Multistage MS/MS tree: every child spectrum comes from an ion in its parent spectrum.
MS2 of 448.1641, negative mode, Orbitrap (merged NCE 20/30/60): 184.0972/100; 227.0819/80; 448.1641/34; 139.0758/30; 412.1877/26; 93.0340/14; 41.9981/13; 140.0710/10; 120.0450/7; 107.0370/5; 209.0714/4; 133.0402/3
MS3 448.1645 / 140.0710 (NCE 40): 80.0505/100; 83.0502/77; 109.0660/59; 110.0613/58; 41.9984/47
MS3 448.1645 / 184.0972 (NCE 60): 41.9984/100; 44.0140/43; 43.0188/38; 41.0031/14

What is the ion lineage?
C22H27ClN3O5-, minus C15H17ClN2O3 gives C7H10NO2-
C22H27ClN3O5-, minus C13H13ClN2O2 gives C9H14NO3-
1. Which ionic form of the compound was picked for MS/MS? [M+Cl]-
2. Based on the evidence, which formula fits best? C22H27N3O5
3. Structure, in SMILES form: NC(=O)c1ccccc1Oc1ccc(NC(=O)NC(CCO)C2CCOCC2)cc1
